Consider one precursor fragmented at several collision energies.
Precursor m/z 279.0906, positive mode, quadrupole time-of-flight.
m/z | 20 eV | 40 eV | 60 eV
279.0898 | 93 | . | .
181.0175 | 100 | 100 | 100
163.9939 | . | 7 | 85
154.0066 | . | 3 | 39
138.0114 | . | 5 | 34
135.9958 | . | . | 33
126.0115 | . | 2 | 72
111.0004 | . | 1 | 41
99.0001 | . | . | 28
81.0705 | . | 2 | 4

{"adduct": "[M+H]+", "fragments": "181.0175 C8H6ClN2O+", "formula": "C14H15ClN2O2", "smiles": "O=c1c2cc(Cl)ccc2ncn1CC1(O)CCCC1"}
